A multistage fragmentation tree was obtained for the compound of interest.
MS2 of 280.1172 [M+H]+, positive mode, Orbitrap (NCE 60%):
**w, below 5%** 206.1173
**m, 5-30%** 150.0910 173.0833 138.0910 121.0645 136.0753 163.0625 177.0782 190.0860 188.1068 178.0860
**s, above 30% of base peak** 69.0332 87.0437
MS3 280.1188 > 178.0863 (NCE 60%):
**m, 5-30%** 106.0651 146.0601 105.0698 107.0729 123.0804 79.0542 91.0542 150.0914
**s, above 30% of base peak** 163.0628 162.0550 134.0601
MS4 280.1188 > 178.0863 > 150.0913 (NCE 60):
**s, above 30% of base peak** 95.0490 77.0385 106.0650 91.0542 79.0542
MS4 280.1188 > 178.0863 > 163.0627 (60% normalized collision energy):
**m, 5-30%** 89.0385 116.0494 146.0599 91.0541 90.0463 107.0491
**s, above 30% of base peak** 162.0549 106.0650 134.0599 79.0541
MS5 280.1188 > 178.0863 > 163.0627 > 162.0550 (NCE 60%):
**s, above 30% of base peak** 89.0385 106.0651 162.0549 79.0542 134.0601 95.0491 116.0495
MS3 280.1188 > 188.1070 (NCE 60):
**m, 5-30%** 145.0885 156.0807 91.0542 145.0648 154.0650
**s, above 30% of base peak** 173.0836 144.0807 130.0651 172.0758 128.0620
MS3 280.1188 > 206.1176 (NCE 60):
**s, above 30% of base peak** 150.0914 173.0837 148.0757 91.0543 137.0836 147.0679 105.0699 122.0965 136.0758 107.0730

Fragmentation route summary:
C14H18NO5+ -(C4H6O3)-> C10H12NO2+ -(CO)-> C9H12NO+
C14H18NO5+ -(C4H6O3)-> C10H12NO2+ -(CH3)-> C9H9NO2+ -(H)-> C9H8NO2+
C14H18NO5+ -(C2H4O4)-> C12H14NO+
C14H18NO5+ -(C2H2O3)-> C12H16NO2+
1. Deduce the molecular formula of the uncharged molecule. C14H17NO5
2. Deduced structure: Cc1ccc(NC(=O)C2CCC(C(=O)O)O2)c(C)c1O
